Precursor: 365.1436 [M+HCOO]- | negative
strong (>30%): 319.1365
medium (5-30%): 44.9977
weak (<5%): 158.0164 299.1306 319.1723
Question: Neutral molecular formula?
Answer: C16H18F2N4O
Question: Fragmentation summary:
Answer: 319.1365 C16H17F2N4O-
Question: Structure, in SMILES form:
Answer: Cc1ccccc1CC1CN(C(=O)Nc2cnn(C(F)F)c2)C1
Question: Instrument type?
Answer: Orbitrap ID-X
Question: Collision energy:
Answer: NCE 20
